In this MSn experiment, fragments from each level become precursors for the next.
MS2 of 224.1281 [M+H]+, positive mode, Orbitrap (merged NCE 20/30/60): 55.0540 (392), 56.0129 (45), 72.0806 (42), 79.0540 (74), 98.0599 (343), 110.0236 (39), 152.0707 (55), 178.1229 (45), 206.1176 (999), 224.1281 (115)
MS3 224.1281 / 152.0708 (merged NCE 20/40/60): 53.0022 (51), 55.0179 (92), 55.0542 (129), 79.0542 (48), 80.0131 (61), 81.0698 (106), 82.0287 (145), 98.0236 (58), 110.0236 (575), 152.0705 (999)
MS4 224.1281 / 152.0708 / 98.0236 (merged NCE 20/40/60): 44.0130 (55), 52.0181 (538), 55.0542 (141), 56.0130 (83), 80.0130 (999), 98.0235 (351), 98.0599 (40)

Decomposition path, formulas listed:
C12H18NO3+, minus C4H8O gives C8H10NO2+, minus C4H6 gives C4H4NO2+
Which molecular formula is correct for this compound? C12H17NO3. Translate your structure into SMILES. O=C(O)C1CC=CCC1C(=O)N1CCCC1.
